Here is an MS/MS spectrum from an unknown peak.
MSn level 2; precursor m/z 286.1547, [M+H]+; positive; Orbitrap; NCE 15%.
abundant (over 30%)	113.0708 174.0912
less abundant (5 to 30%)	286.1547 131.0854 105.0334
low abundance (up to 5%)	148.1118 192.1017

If [M+H]+ is correct, the neutral compound is 286.1547 - 1.0073 = 285.1474 Da.
My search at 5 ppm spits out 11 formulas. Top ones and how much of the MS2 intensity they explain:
C16H19N3O2 -1.1 ppm, 100%
C7H21FN7O2P -1.5 ppm, 96%
C9H16FN9O +4.3 ppm, 99%
Formula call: C16H19N3O2 | -1.1 ppm | RDBE 9
Annotated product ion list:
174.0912 C11H12NO+, loss of C5H8N2O
148.1118 C10H14N+, loss of C6H6N2O2
131.0854 C10H11+, loss of C6H9N3O2
113.0708 C5H9N2O+, loss of C11H11NO
Portions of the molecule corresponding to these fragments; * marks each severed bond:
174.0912 *C(=O)N1CCCC1c1ccccc1
148.1118 *N1CCCC1c1ccccc1
131.0854 *CCCC(*)c1ccccc1
113.0708 *NCc1cc(C)on1
Confirmed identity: N-[(5-methyl-1,2-oxazol-3-yl)methyl]-2-phenylpyrrolidine-1-carboxamide, C16H19N3O2, Cc1cc(CNC(=O)N2CCCC2c2ccccc2)no1
